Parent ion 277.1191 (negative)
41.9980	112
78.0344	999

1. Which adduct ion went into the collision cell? [M-H]-
2. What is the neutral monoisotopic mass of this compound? 278.1267
3. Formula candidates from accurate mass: C14H18N2O4 (-1.0 ppm), C14H24ClFS (-2.7 ppm), C15H19FN2S (+3.9 ppm); 7 CHNOPSFCl formulas within 5 ppm
4. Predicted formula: C14H18N2O4
5. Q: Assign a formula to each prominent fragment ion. 78.0344 C5H4N-, 41.9980 CNO-
6. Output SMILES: CC1(C)CC(NC(=O)c2cccc(C(=O)O)n2)CCO1
7. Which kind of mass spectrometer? Orbitrap ID-X
8. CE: NCE 60%
